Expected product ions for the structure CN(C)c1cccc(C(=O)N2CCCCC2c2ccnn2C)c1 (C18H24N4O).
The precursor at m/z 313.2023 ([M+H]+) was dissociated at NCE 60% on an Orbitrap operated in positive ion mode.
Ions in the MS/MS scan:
42.0337:9 79.0538:9 83.0600:31 105.0569:4 110.0596:4 120.0803:100 138.0909:25 148.0752:99
